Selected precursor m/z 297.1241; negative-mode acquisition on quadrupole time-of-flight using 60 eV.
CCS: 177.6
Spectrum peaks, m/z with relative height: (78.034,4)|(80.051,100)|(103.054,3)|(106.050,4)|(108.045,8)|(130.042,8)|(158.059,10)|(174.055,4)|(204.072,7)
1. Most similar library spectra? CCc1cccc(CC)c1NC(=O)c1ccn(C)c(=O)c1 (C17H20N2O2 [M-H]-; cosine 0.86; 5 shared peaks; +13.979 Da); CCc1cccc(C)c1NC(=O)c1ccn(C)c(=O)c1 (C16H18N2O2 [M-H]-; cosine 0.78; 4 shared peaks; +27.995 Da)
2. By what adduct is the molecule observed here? [M-H]-
3. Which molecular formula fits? C17H18N2O3
4. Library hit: methyl 2-(4-methyl-1H-pyrrole-3-carbonyl)-1,2,3,4-tetrahydroisoquinoline-5-carboxylate
5. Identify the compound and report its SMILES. COC(=O)c1cccc2c1CCN(C(=O)c1c[nH]cc1C)C2
